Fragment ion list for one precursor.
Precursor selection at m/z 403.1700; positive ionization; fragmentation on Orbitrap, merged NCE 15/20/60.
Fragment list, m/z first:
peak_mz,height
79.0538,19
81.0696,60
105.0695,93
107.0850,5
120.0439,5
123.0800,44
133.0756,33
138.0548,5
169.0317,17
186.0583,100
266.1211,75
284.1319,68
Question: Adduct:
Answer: [M+H]+
Question: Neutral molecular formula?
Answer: C21H26N2O4S
Question: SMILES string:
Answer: Cc1ccc(C)c(S(=O)(=O)NC2CCCC(OC(=O)Nc3ccccc3)C2)c1
